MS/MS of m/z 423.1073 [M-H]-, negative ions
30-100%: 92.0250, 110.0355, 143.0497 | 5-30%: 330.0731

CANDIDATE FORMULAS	C22H15F3N4O2 (-0.3 ppm), C18H24Cl2F2N2O3 (+3.2 ppm), C22H27Cl2O2P (+4.7 ppm); 123 CHNOPSFCl formulas within 5 ppm
FORMULA	C22H15F3N4O2
GROUPS	amide, benzene ring, pyrimidine, trifluoromethyl
SMILES	Nc1nccc(Oc2ccc3c(C(=O)Nc4cccc(C(F)(F)F)c4)cccc3c2)n1
INSTRUMENT	Orbitrap ID-X
COLLISION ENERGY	60% (normalized)
